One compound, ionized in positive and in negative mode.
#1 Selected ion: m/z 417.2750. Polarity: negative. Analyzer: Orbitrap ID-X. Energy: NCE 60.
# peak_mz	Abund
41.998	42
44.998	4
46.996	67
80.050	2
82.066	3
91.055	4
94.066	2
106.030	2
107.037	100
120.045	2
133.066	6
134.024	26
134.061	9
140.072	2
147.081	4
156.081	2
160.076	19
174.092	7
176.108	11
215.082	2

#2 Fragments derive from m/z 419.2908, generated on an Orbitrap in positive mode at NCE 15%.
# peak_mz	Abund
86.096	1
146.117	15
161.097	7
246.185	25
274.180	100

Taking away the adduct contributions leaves 418.2823 from 417.2750 as [M-H]-; 418.2835 from 419.2908 as [M+H]+.
Q: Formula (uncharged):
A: C24H38N2O4
Q: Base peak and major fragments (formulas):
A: from the [M+H]+ precursor, 274.180 C17H24NO2+; 246.185 C16H24NO+; 161.097 C11H13O+; 146.117 C7H16NO2+
Q: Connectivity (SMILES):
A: COC(=O)C(CC(C)C)NC(=O)C(CC(C)C)NC(=O)c1ccc(C(C)(C)C)cc1
